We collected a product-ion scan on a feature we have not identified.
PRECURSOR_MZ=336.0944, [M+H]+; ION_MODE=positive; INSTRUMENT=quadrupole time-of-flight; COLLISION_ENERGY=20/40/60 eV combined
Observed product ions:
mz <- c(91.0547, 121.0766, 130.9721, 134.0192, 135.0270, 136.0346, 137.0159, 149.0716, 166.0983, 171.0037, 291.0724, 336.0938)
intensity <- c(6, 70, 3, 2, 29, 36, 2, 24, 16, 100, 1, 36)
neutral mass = 335.0859
precursor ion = C16H19ClN3OS+
fragments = 171.0037 C8H8ClS+; 166.0983 C8H12N3O+; 149.0716 C8H9N2O+; 136.0346 C8H8S+; 135.0270 C8H7S+; 130.9721 C5H4ClS+; 121.0766 C7H9N2+
formula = C16H18ClN3OS
rdbe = 9
groups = amide, thiophene, pyrimidine, aryl chloride
smiles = Cc1nccc(CCC(=O)NC2CCCc3sc(Cl)cc32)n1
